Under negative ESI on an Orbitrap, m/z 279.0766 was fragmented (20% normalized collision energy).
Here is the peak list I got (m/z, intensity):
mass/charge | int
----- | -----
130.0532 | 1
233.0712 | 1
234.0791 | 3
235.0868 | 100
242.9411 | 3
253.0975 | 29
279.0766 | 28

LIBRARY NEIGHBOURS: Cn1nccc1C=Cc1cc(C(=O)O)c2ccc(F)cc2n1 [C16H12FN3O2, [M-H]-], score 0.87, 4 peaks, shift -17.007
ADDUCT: [M-H]-
CANDIDATE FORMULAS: C13H16ClF3O (-1.1 ppm), C8H13F5N2O3 (-2.7 ppm), C16H12N2O3 (-3.3 ppm), C8H14ClFN6O2 (-4.3 ppm); 17 CHNOPSFCl formulas within 5 ppm
FORMULA: C16H12N2O3
SMILES: n1oc(-c2ccc(C(=O)O)cc2)nc1-c1ccc(C)cc1
